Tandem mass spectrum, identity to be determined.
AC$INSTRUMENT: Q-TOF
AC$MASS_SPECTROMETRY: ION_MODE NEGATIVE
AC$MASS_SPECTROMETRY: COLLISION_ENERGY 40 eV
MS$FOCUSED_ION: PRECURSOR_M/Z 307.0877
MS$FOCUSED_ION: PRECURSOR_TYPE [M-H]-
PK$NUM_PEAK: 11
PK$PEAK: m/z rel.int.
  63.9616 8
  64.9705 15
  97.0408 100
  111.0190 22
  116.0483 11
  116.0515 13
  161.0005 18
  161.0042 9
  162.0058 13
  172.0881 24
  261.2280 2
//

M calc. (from [M-H]-): 307.0877 + 1.0073 = 308.0950 Da
Candidate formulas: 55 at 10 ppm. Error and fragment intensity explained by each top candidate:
C13H16N4O3S +2.2 ppm, 99%
C11H21N2O4PS -3.2 ppm, 94%
C12H21ClN2O3S -3.8 ppm, 88%
C9H20F3N2O2PS +4.7 ppm, 91%
C8H16F4N4O2S +6.4 ppm, 90%
Fragments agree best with C13H16N4O3S, which has 8 rings plus double bonds and a +2.2 ppm error.
Here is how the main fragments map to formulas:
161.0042 C4H5N2O3S-, loss of C9H10N2
116.0515 C8H6N-, loss of C5H9N3O3S
97.0408 C4H5N2O-, loss of C9H10N2O2S
64.9705 HO2S-, loss of C13H14N4O
63.9616 O2S-, loss of C13H15N4O
Candidate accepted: Cc1onc(N)c1S(=O)(=O)NCc1ccc2c(c1)CNC2, C13H16N4O3S.
